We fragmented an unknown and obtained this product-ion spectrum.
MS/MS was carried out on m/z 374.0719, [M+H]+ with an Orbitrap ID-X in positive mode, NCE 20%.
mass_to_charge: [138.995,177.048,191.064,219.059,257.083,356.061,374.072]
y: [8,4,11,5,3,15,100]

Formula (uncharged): C18H16ClN3O2S. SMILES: Cc1ccc(C)c(N2C(=O)CSC2=NNC(=O)c2ccccc2Cl)c1.
